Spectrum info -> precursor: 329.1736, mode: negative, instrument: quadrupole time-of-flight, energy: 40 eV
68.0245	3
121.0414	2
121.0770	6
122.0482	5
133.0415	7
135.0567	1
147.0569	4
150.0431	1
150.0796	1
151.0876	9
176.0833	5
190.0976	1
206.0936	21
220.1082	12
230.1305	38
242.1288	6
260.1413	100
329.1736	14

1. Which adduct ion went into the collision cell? [M-H]-
2. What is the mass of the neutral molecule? 330.1804
3. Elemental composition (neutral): C16H22N6O2
4. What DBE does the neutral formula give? 9
5. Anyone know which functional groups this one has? amide; piperidine; pyrazole
6. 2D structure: O=C(c1c[nH]nc1C1CCOCC1)N1CCCC(n2ccnn2)C1
